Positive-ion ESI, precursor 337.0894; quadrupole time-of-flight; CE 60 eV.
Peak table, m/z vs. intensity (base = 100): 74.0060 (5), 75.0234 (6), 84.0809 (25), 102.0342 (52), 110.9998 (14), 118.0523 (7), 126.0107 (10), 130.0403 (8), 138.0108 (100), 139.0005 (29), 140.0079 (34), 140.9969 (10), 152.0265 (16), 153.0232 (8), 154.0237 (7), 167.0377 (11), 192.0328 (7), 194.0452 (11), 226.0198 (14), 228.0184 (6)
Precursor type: [M+H]+. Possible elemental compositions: C13H22ClN2O2PS (-2.1 ppm), C15H17ClN4OS (+2.9 ppm), C14H17N4O2PS (+3.4 ppm), C9H19ClF2N4O3S (-3.9 ppm); 99 CHNOPSFCl formulas within 10 ppm. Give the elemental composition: C15H17ClN4OS. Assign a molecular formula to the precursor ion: C15H18ClN4OS+. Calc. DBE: 9. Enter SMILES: CC(Sc1nnc(-c2ccccc2Cl)n1C)C(=O)NC1CC1.
